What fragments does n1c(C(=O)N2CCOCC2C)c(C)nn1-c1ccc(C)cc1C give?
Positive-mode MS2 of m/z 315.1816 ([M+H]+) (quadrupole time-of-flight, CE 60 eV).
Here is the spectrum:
77.039 27 C6H5+
79.054 26
91.054 100 C7H7+
105.070 46 C8H9+
116.050 23
117.058 30
118.066 51
145.077 37
CCS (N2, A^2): 178.6
